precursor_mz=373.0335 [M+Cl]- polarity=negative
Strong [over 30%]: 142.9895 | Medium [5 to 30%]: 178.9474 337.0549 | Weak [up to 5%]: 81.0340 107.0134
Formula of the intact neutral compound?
C13H14ClF3N2O3
Substructures:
urea, benzene ring, trifluoromethyl, aryl chloride
Candidate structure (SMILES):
CCC(C)NC(=O)NC1(C(F)(F)F)Oc2ccc(Cl)cc2O1
Instrument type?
Orbitrap ID-X
Which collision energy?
stepped or merged NCE 15/20/60
